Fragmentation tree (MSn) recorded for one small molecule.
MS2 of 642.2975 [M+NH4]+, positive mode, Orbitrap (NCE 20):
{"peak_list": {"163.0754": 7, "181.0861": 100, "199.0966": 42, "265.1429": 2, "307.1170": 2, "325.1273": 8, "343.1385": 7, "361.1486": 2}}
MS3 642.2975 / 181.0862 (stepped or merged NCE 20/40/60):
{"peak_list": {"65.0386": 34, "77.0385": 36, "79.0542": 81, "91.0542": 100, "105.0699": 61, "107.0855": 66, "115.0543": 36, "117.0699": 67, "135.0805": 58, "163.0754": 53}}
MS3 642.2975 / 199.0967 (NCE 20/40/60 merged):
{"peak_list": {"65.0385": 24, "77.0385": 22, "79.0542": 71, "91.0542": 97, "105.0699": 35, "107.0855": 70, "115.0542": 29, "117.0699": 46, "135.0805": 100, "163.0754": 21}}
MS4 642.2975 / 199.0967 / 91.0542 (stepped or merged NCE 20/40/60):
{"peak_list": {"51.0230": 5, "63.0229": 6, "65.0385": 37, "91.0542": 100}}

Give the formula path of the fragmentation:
C27H48NO16+, minus C17H35NO13 gives C10H13O3+
C27H48NO16+, minus C17H33NO12 gives C10H15O4+, minus C3H8O4 gives C7H7+
Question: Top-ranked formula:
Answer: C27H44O16
Question: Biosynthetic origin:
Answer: Terpenoids > Monoterpenoids > Iridoids monoterpenoids
Question: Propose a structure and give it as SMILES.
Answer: CC(C)CC(=O)OC1OC=C(COC2OC(COC3OC(CO)C(O)C(O)C3O)C(O)C(O)C2O)C2CC(O)C(CO)C12
Question: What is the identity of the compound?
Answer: Kanokoside D
Question: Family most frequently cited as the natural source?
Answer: Caprifoliaceae
